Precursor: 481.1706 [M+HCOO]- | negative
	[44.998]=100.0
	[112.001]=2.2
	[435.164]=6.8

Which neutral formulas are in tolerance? C28H30Cl2 (-0.1 ppm), C21H23F3N4O3 (+0.4 ppm), C27H24N4S (+0.5 ppm), C14H29FN2O12 (+4.5 ppm); 101 CHNOPSFCl formulas within 5 ppm. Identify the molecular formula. C21H23F3N4O3. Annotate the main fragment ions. 435.164 C21H22F3N4O3-. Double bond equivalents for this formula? 11. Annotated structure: Cc1ccc(N2CC(C(=O)N3CCC(c4nnc(C(F)(F)F)o4)CC3)CC2=O)cc1C. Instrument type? Orbitrap ID-X. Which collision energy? NCE 15%.
